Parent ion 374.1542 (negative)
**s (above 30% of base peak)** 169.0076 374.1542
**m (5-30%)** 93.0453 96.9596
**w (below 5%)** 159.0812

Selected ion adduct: [M-H]-. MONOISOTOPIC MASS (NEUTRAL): 375.1617. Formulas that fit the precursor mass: C19H25N3O3S (-0.5 ppm), C17H27FNO5P (+1.0 ppm), C15H29F3NO2PS (+1.6 ppm), C14H28F2NO6P (-2.0 ppm), C11H24ClF2N7O3 (+4.7 ppm); 42 CHNOPSFCl formulas within 5 ppm. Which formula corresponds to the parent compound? C19H25N3O3S. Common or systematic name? N,N-dimethyl-6-{[(4-phenyloxan-4-yl)methyl]amino}pyridine-3-sulfonamide. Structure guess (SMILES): C1COCCC1(CNc1ccc(S(=O)(=O)N(C)C)cn1)c1ccccc1. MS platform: Orbitrap ID-X. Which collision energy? stepped or merged NCE 20/45/60.
